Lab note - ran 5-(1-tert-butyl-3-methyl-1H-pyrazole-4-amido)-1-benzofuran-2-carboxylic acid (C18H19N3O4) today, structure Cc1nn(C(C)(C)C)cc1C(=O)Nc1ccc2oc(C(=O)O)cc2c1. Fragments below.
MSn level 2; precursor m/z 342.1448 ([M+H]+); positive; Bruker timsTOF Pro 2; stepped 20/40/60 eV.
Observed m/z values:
DOMINANT (above 30% of base peak): 286.0828 [C14H12N3O4+]
INTERMEDIATE (5-30%): 228.0296,176.0346 [C9H6NO3+],109.0397 [C5H5N2O+]
MINOR (below 5%): 342.1447 [C18H20N3O4+],200.0346,178.0508 [C9H8NO3+],83.0606 [C4H7N2+]
CCS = 186.8
